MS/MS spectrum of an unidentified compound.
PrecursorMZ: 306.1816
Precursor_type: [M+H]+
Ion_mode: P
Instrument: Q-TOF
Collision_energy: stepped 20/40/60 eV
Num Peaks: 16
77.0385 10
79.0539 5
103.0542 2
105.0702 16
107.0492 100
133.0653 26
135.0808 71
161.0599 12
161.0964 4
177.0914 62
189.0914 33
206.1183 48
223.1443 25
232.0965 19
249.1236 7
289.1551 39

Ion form [M+H]+; neutral M computed as 306.1816 - 1.0073 = 305.1743.
Tolerance 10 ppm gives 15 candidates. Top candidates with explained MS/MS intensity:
C9H23N9OS -1.0 ppm, 89%
C16H23N3O3 +1.3 ppm, 100%
C10H24N7O2P +4.6 ppm, 91%
C16H23N3O3 accounts for the largest share of fragment intensity and is selected (+1.3 ppm, RDBE 7).
Key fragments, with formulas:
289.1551 C16H21N2O3+, loss of ammonia (H3N)
206.1183 C12H16NO2+, loss of C4H8N2O
177.0914 C11H13O2+, loss of C5H11N3O
135.0808 C9H11O+, loss of C7H13N3O2
107.0492 C7H7O+, loss of C9H17N3O2; hydroxybenzyl
The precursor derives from 3-[(cyclopropylcarbamoyl)amino]-2-[(4-ethoxyphenyl)methyl]propanamide (C16H23N3O3), SMILES CCOc1ccc(CC(CNC(=O)NC2CC2)C(N)=O)cc1.
